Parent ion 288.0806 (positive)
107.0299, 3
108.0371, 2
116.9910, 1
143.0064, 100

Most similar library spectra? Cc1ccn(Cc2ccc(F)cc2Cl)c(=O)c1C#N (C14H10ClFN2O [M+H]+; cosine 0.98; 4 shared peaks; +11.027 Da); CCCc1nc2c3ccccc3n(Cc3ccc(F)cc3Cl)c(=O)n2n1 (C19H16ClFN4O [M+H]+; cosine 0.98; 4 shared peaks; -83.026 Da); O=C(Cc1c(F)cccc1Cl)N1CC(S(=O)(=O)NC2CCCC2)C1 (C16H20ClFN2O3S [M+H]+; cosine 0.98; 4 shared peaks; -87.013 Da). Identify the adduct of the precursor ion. [M+H]+. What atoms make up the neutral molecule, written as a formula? C13H15ClFNO3. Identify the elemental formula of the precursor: C13H16ClFNO3+. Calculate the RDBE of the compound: 6. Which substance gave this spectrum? methyl 4-[(2-chloro-5-fluorophenyl)methyl]morpholine-2-carboxylate. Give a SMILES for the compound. COC(=O)C1CN(Cc2cc(F)ccc2Cl)CCO1. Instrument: Bruker timsTOF Pro 2. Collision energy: 40 eV. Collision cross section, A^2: 161.2.
